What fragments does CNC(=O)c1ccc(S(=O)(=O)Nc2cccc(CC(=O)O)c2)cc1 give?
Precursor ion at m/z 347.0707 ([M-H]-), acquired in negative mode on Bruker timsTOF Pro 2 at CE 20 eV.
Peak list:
strong (>30%): 303.081
medium (5-30%): 246.060 141.002 182.098
